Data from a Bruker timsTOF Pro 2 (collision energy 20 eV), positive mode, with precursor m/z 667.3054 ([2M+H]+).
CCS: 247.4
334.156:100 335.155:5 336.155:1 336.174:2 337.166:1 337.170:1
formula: C17H20FN3O3
